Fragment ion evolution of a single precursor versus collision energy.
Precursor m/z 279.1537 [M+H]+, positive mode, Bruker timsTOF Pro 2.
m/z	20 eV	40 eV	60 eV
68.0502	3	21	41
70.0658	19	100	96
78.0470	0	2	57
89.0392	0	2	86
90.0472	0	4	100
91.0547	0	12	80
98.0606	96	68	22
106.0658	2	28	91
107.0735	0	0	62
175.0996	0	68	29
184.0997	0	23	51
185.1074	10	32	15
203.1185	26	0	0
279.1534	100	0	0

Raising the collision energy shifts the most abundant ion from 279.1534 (C15H23N2OS+) to 90.0472 (C7H6+).
1. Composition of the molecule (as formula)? C15H22N2OS
2. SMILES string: CC(C)SCc1cccc(NC(=O)C2CCNC2)c1
